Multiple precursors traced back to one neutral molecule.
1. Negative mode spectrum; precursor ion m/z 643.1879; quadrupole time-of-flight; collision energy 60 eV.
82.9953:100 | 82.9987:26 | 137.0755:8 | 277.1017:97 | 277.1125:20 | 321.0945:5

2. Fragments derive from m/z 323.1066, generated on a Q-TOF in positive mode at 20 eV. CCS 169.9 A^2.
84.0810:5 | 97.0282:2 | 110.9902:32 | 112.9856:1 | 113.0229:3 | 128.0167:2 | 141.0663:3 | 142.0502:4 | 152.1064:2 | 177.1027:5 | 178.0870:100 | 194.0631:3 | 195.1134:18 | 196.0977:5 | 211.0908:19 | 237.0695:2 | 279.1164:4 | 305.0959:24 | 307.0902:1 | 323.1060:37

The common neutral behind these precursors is 322.0976 from 643.1879 as [2M-H]-; 322.0993 from 323.1066 as [M+H]+.
Which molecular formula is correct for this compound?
C15H18N2O4S
Main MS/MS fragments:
from the [M+H]+ precursor, 305.0959 C15H17N2O3S+, 211.0908 C10H15N2OS+, 195.1134 C10H15N2O2+, 178.0870 C10H12NO2+, 110.9902 C5H3OS+
Report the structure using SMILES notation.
O=C(NC1CCN(C(=O)C2(C(=O)O)CC2)CC1)c1ccsc1
What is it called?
1-[4-(thiophene-3-amido)piperidine-1-carbonyl]cyclopropane-1-carboxylic acid
